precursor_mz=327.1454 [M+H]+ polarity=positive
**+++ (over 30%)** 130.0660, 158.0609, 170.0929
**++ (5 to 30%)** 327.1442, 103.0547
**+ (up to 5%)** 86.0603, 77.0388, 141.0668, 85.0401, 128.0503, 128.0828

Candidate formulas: C17H18N4O3 (+0.7 ppm), C12H18F4N4O2 (+4.7 ppm), C12H24F2N4S2 (-9.0 ppm); 47 CHNOPSFCl formulas within 10 ppm. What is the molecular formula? C17H18N4O3. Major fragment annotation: 170.0929 C7H12N3O2+; 158.0609 C10H8NO+; 130.0660 C9H8N+; 86.0603 C4H8NO+; 77.0388 C6H5+. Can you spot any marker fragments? 130.0660 = indolylmethyl (quinolinium); 77.0388 = phenyl. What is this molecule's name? 2-(1H-indol-3-yl)-1-[2-(5-methyl-1,3,4-oxadiazol-2-yl)morpholin-4-yl]ethan-1-one. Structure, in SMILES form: Cc1nnc(C2CN(C(=O)Cc3c[nH]c4ccccc34)CCO2)o1. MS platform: Bruker timsTOF Pro 2. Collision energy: 20/40/60 eV combined. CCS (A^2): 173.4.
